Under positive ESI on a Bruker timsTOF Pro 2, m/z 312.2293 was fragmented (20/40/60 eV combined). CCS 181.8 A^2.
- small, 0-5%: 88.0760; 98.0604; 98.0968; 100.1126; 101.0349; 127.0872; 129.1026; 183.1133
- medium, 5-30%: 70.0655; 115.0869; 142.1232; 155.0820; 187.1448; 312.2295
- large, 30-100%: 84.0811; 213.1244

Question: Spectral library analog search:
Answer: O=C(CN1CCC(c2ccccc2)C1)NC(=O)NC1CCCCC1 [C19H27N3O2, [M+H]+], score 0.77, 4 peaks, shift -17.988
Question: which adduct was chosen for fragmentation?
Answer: [M+H]+
Question: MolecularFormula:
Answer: C16H29N3O3
Question: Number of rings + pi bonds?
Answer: 4
Question: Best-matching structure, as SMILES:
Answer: CC1COC(C)(C)CN1CC(=O)NC(=O)NC1CCCCC1
